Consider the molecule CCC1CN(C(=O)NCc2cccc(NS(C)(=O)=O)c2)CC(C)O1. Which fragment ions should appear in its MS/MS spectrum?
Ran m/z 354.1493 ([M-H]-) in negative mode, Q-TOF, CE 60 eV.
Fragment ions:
**>30%** 146.049 [C8H6N2O-] 225.035 [C9H9N2O3S-] 147.056 [C8H7N2O-]
**5-30%** 76.970 [CHO2S-] 210.011 145.041 [C8H5N2O-] 183.036 [C8H9NO2S-] 119.061 [C7H7N2-] 78.985 [CH3O2S-] 120.045 [C7H6NO-]
**<5%** 63.963 [O2S-] 104.051 [C7H6N-]
